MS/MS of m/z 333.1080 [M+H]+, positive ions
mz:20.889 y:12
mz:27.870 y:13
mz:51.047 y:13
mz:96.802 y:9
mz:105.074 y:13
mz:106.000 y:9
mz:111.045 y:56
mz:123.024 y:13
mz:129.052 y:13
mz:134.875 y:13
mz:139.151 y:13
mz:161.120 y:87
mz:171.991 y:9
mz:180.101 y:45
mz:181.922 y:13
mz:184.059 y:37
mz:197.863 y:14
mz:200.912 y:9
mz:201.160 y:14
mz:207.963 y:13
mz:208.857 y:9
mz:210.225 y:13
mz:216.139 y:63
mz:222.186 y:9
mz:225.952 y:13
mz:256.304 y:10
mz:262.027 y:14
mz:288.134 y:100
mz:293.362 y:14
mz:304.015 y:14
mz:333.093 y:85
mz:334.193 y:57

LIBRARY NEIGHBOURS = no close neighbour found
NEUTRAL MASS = 332.1006
CANDIDATE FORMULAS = C14H18F2N2O3S (+0.3 ppm), C25H13F (+1.8 ppm), C15H11F3N6 (+3.0 ppm), C10H14F2N8OS (+8.4 ppm); 80 CHNOPSFCl formulas within 10 ppm
FORMULA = C14H18F2N2O3S
FRAGMENTS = 123.024 C7H4FO+
RDBE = 6
SMILES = c1(F)cccc(F)c1C(=O)NCCNS(=O)(=O)CC1(C)CC1
INSTRUMENT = Bruker timsTOF Pro 2
COLLISION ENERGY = 20 eV
CCS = 180.0
